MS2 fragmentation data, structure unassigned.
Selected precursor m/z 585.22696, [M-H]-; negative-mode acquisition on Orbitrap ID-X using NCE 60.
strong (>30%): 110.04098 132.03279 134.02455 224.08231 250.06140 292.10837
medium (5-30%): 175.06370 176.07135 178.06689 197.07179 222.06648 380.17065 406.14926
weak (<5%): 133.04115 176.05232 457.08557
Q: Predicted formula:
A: C31H31FN6O5
Q: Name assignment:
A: Tyrosine kinase inhibitor
Q: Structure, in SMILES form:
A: O=C(NCCN1CCOCC1)c1cc2c(Oc3ccc(NC(=O)C4(C(=O)Nc5ccc(F)cc5)CC4)cc3)ccnc2[nH]1
